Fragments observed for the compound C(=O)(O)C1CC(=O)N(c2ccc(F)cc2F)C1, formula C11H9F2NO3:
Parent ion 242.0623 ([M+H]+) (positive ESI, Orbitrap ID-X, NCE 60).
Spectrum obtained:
0-5%: 95.0288
5-30%: 113.0393 / 114.0272 / 115.0350 / 122.0397 / 140.0303
30-100%: 142.0459
